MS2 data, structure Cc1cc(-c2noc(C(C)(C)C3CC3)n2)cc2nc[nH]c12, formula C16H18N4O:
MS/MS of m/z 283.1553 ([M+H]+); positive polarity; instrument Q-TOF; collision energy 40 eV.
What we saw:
strong (>30%): 158.072 174.067
medium (5-30%): 173.083 253.109 283.156
weak (<5%): 131.061 132.069 214.086 241.109 267.125
